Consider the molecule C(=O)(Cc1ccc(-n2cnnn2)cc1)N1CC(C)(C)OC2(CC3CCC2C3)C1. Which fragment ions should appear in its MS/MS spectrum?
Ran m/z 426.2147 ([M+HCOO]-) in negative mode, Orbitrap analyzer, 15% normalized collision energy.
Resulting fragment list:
# 5-30%
157.0398; 380.1509
# >30%
44.9977; 380.2090 [C21H26N5O2-]
